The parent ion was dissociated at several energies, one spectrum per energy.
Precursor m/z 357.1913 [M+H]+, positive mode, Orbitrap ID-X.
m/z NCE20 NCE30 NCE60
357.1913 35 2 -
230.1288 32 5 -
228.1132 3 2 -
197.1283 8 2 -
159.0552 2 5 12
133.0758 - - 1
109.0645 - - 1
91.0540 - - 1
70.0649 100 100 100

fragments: 230.1288 C13H16N3O+; 159.0552 C9H7N2O+; 70.0649 C4H8N+
formula: C19H24N4O3
smiles: Cc1cccc(-c2noc(C3CCCN3C(=O)NCC3CCCO3)n2)c1
name: 2-[3-(3-METHYLPHENYL)-1,2,4-OXADIAZOL-5-YL]-N-[(OXOLAN-2-YL)METHYL]PYRROLIDINE-1-CARBOXAMIDE
